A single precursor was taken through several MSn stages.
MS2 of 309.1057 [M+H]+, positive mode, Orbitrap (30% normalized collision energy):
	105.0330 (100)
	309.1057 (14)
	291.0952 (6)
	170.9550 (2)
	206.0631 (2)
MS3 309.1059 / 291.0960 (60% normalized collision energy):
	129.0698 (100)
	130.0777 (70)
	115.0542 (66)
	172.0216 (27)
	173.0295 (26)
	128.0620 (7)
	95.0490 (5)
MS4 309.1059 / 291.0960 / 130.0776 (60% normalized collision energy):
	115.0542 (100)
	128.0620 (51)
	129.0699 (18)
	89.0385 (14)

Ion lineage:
C18H17N2OS+, minus H2O gives C18H15N2S+
formula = C18H16N2OS
smiles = C(=O)(Nc1nc(-c2ccc(C)cc2C)cs1)c1ccccc1
name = INH1
